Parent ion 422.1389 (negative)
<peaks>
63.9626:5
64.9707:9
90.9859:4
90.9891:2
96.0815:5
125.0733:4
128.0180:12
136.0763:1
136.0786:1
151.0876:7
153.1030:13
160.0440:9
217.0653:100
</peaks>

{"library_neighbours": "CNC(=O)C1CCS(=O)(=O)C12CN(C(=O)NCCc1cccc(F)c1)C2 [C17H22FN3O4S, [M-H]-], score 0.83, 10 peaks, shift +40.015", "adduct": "[M+HCOO]-", "formula": "C18H23N3O4S", "precursor_ion": "C19H24N3O6S-", "fragments": "217.0653 C8H13N2O3S-, 160.0440 C6H10NO2S-, 153.1030 C8H13N2O-, 151.0876 C8H11N2O-, 128.0180 C5H6NOS-, 96.0815 C6H10N-, 64.9707 HO2S-, 63.9626 O2S-", "smiles": "CNC(=O)C1CCS(=O)(=O)C12CN(C(=O)NC1Cc3ccccc3C1)C2", "instrument": "Bruker timsTOF Pro 2", "collision_energy": "40 eV", "ccs": "197.6"}
